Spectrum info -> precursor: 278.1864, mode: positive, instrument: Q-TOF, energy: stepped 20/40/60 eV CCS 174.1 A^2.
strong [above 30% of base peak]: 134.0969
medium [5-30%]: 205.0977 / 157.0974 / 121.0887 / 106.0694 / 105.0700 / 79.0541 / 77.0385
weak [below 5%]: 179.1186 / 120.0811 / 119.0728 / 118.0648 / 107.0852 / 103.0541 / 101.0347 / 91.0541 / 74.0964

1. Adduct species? [M+H]+
2. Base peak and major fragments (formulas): 205.0977 C11H13N2O2+, 157.0974 C7H13N2O2+, 134.0969 C9H12N+, 121.0887 C8H11N+, 105.0700 C8H9+
3. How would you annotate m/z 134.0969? C9H12N+
4. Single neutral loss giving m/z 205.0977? C4H11N
5. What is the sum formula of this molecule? C15H23N3O2
6. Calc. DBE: 6
7. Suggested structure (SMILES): Cc1ccc(NCC(=O)NC(=O)NCC(C)C)c(C)c1
